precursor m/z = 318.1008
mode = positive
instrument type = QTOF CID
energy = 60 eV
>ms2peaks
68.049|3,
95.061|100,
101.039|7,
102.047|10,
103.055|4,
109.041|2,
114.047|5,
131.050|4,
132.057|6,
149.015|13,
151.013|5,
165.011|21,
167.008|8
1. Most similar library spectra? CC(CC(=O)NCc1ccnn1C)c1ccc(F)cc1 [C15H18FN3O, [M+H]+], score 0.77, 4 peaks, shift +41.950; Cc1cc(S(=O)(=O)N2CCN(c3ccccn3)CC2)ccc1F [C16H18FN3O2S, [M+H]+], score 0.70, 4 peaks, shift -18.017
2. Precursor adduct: [M+H]+
3. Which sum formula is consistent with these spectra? C16H16ClN3O2
4. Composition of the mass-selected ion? C16H17ClN3O2+
5. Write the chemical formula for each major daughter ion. 165.011 C9H6ClO+; 149.015 C9H6Cl+; 131.050 C9H7O+; 114.047 C9H6+; 103.055 C8H7+; 102.047 C8H6+; 101.039 C8H5+; 95.061 C5H7N2+
6. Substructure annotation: amide; benzene ring; pyrazole; aryl chloride
7. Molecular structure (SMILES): CN(Cc1cnn(C)c1)C(=O)C1=Cc2cc(Cl)ccc2OC1
